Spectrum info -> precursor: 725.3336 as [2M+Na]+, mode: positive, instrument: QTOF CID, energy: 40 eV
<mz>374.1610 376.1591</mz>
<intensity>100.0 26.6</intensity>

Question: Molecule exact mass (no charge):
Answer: 351.1714
Question: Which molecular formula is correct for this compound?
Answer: C18H26ClN3O2
Question: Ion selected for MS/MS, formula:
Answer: C36H52Cl2N6NaO4+
